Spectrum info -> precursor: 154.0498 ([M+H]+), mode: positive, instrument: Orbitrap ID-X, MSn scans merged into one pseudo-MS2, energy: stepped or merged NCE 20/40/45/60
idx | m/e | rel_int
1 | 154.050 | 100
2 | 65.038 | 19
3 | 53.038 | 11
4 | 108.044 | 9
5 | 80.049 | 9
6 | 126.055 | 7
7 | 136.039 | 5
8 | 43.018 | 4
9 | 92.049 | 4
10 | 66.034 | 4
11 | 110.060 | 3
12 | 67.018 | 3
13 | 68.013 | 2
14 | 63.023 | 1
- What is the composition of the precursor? C7H8NO3+
- Deduce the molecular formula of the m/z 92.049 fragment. C6H6N+
- Observed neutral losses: H2O (water) to 136.039, CO (carbon monoxide) to 126.055, CO2 (carbon dioxide) to 110.060, CH2O2 (formic acid (or H2O + CO)) to 108.044
- Formula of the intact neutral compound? C7H7NO3
- Compute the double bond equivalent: 5
- Any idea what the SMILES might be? Cc1cc(=O)[nH]cc1C(=O)O
- What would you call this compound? 4-methyl-6-oxo-1,6-dihydropyridine-3-carboxylic acid
